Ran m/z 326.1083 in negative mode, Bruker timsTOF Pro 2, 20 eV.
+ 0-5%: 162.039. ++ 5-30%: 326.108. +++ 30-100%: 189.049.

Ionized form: [M-H]-. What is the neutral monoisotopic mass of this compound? 327.1154. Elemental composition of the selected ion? C16H16N5OS-. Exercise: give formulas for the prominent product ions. 189.049 C10H9N2S-. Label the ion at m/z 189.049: C10H9N2S-. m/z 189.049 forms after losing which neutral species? C6H7N3O. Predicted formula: C16H17N5OS. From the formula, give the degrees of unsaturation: 11. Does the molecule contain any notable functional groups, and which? urea; benzene ring; imidazole; thiazole. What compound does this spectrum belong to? 1-[(1-methyl-1H-imidazol-2-yl)methyl]-3-[5-(2-methylphenyl)-1,3-thiazol-2-yl]urea. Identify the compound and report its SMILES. Cc1ccccc1-c1cnc(NC(=O)NCc2nccn2C)s1.
